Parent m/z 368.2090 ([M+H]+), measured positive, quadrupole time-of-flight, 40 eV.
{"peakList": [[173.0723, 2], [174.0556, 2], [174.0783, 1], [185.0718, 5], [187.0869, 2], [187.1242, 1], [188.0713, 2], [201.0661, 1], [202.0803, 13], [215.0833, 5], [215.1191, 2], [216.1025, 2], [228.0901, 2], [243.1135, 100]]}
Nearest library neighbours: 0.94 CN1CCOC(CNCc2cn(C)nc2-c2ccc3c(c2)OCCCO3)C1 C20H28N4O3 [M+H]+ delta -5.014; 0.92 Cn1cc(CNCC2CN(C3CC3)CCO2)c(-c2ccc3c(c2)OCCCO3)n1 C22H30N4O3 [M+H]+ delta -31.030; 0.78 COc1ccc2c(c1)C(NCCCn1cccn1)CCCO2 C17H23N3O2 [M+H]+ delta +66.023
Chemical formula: C20H25N5O2
What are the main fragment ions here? 243.1135 C14H15N2O2+; 215.0833 C12H11N2O2+; 185.0718 C11H9N2O+
Elucidated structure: Cc1cnn(CCNCc2cn(C)nc2-c2ccc3c(c2)OCCCO3)c1
